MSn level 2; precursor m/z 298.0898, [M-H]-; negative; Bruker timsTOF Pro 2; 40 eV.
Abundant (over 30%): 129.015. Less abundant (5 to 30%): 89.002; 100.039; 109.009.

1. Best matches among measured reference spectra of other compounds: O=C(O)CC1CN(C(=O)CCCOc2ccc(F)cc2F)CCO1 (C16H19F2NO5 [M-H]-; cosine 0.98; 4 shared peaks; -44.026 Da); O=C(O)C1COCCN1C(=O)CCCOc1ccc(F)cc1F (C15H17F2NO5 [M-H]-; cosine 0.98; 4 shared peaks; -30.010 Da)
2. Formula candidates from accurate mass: C14H15F2NO4 (+0.5 ppm), C8H16F2N5O3P (+4.0 ppm), C9H15F6NO3 (+4.9 ppm), C7H12F3N7O3 (+5.7 ppm); 38 CHNOPSFCl formulas within 10 ppm
3. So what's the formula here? C14H15F2NO4
4. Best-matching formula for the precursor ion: C14H14F2NO4-
5. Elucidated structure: O=C(CCCOc1ccc(F)cc1F)NC1(C(=O)O)CC1
